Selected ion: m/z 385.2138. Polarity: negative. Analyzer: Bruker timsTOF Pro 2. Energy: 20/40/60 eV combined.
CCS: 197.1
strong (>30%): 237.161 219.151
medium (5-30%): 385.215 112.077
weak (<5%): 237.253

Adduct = [M-H]-
Formula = C22H30N2O4
Fragments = 237.161 C13H21N2O2-, 219.151 C13H19N2O-, 112.077 C6H10NO-
Smiles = O=C(NCC(C(=O)O)c1ccccc1)C1CCC(NC(=O)C2CCCC2)CC1
